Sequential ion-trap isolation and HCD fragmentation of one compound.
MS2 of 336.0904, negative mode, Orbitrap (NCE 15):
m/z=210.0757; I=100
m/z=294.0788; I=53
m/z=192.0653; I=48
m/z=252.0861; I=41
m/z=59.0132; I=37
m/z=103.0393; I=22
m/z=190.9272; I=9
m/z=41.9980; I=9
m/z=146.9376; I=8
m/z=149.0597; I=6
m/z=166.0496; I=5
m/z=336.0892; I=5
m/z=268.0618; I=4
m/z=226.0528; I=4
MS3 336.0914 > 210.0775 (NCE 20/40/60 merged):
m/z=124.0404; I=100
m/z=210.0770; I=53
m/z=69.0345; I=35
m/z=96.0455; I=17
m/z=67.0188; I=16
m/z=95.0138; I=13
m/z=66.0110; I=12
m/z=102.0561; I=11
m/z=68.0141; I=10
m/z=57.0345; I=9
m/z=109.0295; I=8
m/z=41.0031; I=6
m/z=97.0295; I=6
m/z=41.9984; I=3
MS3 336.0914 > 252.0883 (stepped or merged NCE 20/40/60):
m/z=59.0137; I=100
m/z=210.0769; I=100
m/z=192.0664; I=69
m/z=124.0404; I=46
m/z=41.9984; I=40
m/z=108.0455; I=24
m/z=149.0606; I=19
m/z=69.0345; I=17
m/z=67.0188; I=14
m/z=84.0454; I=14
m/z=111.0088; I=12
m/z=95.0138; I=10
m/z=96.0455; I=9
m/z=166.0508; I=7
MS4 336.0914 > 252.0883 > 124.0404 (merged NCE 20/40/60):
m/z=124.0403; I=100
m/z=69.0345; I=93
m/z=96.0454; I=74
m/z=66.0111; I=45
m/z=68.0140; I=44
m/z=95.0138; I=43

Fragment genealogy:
C16H18NO5S- -(C6H6OS)-> C10H12NO4-
C16H18NO5S- -(C4H4S)-> C12H14NO5- -(C6H8O3)-> C6H6NO2-
adduct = [M-H]-
formula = C16H19NO5S
smiles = CC(=O)OC(C)(C)C(=O)NCC(O)(c1ccco1)c1cccs1
